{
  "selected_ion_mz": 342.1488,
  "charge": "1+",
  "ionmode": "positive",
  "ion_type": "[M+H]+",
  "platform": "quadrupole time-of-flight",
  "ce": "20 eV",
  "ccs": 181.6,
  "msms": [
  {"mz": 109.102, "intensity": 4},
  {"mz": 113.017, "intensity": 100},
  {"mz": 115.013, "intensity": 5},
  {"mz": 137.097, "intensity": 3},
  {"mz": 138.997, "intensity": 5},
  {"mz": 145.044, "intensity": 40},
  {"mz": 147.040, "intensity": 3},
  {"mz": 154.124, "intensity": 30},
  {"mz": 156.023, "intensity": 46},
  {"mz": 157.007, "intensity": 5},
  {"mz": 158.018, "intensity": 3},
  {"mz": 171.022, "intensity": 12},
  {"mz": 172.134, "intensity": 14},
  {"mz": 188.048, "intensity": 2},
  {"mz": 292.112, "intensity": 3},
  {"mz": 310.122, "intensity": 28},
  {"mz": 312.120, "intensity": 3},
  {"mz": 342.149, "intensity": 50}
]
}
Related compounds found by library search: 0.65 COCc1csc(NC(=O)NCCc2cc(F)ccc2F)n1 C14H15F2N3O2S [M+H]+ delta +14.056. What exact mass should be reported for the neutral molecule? 341.1409. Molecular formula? C15H23N3O4S. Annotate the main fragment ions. 310.122 C14H20N3O3S+, 172.134 C9H18NO2+, 171.022 C6H7N2O2S+, 156.023 C5H6N3OS+, 154.124 C9H16NO+, 145.044 C5H9N2OS+, 138.997 C5H3N2OS+, 113.017 C4H5N2S+. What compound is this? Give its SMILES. COCc1csc(NC(=O)NC(C)C2CC(C(=O)O)C2(C)C)n1.
